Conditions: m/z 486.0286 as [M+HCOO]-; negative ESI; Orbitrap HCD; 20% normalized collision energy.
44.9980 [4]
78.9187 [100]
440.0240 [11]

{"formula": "C18H15BrF3N3O2", "precursor_ion": "C19H16BrF3N3O4-", "fragments": "440.0240 C18H14BrF3N3O2-; 78.9187 Br-", "diagnostic_ions": "78.9187 = bromide", "smiles": "O=C(Cc1ccccc1Br)N1CCN(c2ccnc(C(F)(F)F)c2)C(=O)C1"}
